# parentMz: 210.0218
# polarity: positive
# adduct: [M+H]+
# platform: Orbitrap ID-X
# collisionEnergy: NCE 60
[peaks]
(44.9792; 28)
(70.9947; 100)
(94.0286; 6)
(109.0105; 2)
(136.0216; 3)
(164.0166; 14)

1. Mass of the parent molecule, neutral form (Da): 209.0147
2. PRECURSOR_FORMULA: C9H8NO3S+
3. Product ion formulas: 164.0166 C8H6NOS+
4. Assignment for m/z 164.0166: C8H6NOS+
5. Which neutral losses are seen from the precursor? CH2O2 (formic acid (or H2O + CO)) to 164.0166
6. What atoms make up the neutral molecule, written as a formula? C9H7NO3S
7. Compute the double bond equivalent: 7
8. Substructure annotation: carboxylic acid; furan; thiazole
9. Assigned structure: O=C(O)Cc1csc(-c2ccco2)n1
10. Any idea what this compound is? [2-(2-furyl)-1,3-thiazol-4-yl]acetic acid
